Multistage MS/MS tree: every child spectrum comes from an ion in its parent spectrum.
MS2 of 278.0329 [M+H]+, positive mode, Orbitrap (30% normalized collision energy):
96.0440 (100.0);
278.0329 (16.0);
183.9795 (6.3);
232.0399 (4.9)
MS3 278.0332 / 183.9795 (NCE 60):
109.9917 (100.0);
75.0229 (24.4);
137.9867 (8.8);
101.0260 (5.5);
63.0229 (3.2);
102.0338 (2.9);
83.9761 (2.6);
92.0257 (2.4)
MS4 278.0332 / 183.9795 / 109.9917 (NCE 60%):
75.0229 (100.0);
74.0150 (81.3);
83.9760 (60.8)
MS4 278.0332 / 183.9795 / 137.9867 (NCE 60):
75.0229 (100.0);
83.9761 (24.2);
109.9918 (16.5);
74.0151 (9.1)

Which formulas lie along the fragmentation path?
C12H9ClN3O3+, minus C5H6N2 gives C7H3ClNO3+, minus CNO3 gives C6H3Cl+
C12H9ClN3O3+, minus C5H6N2 gives C7H3ClNO3+, minus NO2 gives C7H3ClO+
formula	C12H8ClN3O3
name	2-Chloro-5-nitro-N-4-pyridinylbenzamide
smiles	O=C(Nc1ccncc1)c1cc([N+](=O)[O-])ccc1Cl
